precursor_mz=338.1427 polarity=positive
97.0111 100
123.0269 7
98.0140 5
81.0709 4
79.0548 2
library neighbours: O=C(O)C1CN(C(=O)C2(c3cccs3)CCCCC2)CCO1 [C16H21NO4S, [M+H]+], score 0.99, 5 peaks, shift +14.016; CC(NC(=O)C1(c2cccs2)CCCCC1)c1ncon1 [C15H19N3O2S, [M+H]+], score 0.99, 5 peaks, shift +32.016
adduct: [M+H]+
neutral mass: 337.1348
candidate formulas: C14H24FNO5S (-1.5 ppm), C11H22F3NO7 (+1.7 ppm), C17H23NO4S (+1.9 ppm), C18H24FNS2 (+5.9 ppm); 51 CHNOPSFCl formulas within 10 ppm
formula: C17H23NO4S
fragments: 123.0269 C7H7S+, 97.0111 C5H5S+, 81.0709 C6H9+
smiles: O=C(O)CC1CN(C(=O)C2(c3cccs3)CCCCC2)CCO1
name: 2-{4-[1-(thiophen-2-yl)cyclohexanecarbonyl]morpholin-2-yl}acetic acid
instrument: Bruker timsTOF Pro 2
collision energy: 60 eV
ccs: 170.8
